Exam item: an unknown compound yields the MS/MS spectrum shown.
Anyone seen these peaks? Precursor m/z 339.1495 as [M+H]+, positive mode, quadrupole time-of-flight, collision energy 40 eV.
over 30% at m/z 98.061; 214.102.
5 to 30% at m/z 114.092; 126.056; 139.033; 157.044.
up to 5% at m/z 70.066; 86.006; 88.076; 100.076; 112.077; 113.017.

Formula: C15H22N4O3S
Smiles: CN1CCOC(CN(C(=O)CN2CCCC2=O)c2nccs2)C1
